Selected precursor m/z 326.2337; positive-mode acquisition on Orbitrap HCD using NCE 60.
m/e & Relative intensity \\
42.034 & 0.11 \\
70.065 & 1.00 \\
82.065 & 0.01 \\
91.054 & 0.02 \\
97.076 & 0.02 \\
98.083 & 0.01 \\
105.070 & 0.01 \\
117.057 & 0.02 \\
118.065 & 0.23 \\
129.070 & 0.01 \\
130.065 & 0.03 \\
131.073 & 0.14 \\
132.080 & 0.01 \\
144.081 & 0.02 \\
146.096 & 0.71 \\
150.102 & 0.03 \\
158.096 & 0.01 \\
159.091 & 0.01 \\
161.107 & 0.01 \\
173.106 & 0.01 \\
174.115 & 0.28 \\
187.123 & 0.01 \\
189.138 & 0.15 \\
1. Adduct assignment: [M+H]+
2. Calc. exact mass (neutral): 325.2266
3. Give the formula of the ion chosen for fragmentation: C19H28N5+
4. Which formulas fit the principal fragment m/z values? 189.138 C12H17N2+; 174.115 C11H14N2+; 146.096 C10H12N+; 131.073 C9H9N+; 118.065 C8H8N+; 70.065 C4H8N+; 42.034 C2H4N+
5. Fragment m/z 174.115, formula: C11H14N2+
6. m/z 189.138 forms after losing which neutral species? C7H11N3
7. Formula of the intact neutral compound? C19H27N5
8. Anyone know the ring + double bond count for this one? 9
9. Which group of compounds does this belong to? Organoheterocyclic compounds > Diazinanes > Piperazines
10. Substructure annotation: tertiary amine, aniline nitrogen, benzene ring, piperazine
11. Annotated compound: Dapiprazole
12. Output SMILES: Cc1ccccc1N1CCN(CCc2nnc3n2CCCC3)CC1
